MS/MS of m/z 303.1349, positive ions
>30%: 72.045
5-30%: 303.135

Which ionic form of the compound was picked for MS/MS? [M+H]+. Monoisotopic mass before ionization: 302.1267. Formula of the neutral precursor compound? C16H18N2O4. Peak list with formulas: 72.045 C3H6NO+. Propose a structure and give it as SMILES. N(C)(C)C(=O)Oc1cccc2c(OC(=O)N(C)C)cccc12. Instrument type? Bruker timsTOF Pro 2. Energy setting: 20 eV. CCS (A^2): 173.9.
